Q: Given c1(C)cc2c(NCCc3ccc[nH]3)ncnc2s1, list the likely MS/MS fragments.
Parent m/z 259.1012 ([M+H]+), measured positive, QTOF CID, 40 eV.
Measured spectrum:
strong (>30%): 94.065 [C6H8N+] 166.044 [C7H8N3S+] 178.044 [C8H8N3S+]
medium (5-30%): 93.057 [C6H7N+] 124.022 144.056 149.017 [C7H5N2S+] 150.024 [C7H6N2S+] 151.033 [C7H7N2S+] 180.040
weak (<5%): 67.054 77.038 [C6H5+]
Collision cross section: 157.9
